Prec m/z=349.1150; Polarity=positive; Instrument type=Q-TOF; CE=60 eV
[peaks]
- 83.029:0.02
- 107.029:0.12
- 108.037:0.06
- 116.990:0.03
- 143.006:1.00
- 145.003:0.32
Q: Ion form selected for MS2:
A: [M+H]+
Q: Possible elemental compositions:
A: C15H22ClFN2O2S (+0.8 ppm), C12H23ClF2N2O3S (-2.5 ppm), C16H20F3O3P (-7.2 ppm), C9H21ClN4O8 (+8.4 ppm); 98 CHNOPSFCl formulas within 10 ppm
Q: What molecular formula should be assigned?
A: C15H22ClFN2O2S
Q: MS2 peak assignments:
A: 143.006 C7H5ClF+, 108.037 C7H5F+, 107.029 C7H4F+
Q: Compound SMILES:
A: CCCS(=O)(=O)NC1CCN(Cc2cccc(Cl)c2F)CC1
